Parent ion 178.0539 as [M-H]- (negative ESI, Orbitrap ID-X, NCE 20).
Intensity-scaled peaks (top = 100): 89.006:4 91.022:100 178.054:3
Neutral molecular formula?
C6H13NO3S
Based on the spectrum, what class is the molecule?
Carboxylic acids and derivatives / Amino acids, peptides, and analogues
Connectivity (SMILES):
NC(CSCCCO)C(=O)O
What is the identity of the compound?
Fudosteine
